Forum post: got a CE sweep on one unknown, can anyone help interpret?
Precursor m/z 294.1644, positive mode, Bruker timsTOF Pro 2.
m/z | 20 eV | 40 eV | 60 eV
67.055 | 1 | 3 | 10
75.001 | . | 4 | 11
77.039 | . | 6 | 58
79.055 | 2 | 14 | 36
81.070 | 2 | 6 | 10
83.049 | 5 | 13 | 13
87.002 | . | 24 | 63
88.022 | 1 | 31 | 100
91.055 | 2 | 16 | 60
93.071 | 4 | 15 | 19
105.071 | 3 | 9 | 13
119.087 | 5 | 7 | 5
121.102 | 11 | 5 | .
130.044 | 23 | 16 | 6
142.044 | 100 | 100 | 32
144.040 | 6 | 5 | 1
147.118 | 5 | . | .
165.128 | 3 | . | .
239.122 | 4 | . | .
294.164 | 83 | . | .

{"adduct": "[M+H]+", "fragments": "142.044 C5H8N3S+, 130.044 C4H8N3S+, 121.102 C9H13+, 105.071 C8H9+, 93.071 C7H9+, 91.055 C7H7+, 87.002 C2H3N2S+, 83.049 C5H7O+", "formula": "C15H23N3OS", "smiles": "CCc1nsc(N2CC3(CCC3)C2C2CCOCC2)n1"}
